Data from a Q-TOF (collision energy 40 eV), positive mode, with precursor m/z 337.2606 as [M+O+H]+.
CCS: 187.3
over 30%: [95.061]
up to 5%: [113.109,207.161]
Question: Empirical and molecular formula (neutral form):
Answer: C18H32N4O
Question: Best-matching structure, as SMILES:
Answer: c1nn(C)cc1CN1CCCN(CC(O)C2CCCCC2)CC1
